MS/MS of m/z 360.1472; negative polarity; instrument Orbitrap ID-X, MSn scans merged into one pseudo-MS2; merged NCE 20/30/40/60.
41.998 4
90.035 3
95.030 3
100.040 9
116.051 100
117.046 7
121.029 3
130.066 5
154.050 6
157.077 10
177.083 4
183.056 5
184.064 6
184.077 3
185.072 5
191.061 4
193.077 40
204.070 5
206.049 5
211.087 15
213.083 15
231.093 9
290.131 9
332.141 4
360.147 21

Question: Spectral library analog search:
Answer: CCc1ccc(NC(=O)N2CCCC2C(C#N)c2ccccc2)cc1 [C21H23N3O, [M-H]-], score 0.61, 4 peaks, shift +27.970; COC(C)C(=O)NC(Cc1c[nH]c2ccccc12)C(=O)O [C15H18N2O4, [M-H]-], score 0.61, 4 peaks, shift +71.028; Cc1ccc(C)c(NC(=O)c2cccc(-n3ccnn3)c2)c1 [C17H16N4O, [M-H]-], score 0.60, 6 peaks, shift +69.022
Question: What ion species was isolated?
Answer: [M-H]-
Question: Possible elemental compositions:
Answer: C12H21ClFN9O (+0.9 ppm), C17H20FN5O3 (-1.5 ppm), C20H19N5O2 (+1.7 ppm), C17H23ClF3N3 (+3.4 ppm); 34 CHNOPSFCl formulas within 5 ppm
Question: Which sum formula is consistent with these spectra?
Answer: C17H20FN5O3
Question: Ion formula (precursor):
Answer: C17H19FN5O3-
Question: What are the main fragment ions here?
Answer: 290.131 C15H17FN3O2-; 157.077 C10H9N2-; 100.040 C4H6NO2-
Question: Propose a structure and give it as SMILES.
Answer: CC(=O)N1CC(O)CC1C(=O)Nc1nnn(Cc2ccccc2F)c1C
